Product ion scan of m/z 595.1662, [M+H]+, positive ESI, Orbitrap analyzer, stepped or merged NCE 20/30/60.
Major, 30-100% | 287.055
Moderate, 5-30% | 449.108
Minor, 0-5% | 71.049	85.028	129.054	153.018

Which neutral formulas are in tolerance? C27H30O15 (+0.8 ppm), C28H25F3N8S2 (-1.1 ppm), C22H37Cl2F5O6S (-3.2 ppm); 449 CHNOPSFCl formulas within 5 ppm
From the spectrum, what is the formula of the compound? C27H30O15
What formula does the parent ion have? C27H31O15+
For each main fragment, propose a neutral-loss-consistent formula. 449.108 C21H21O11+, 287.055 C15H11O6+, 85.028 C4H5O2+
From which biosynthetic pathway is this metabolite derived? Shikimates and Phenylpropanoids > Flavonoids > Flavones
Give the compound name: Luteolin 7-rutinoside
Connectivity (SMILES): CC1OC(OCC2OC(Oc3cc(O)c4c(=O)cc(-c5ccc(O)c(O)c5)oc4c3)C(O)C(O)C2O)C(O)C(O)C1O
What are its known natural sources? Mentha x piperita, Cynara cardunculus, Trachycarpus wagnerianus, Trachycarpus fortunei and others
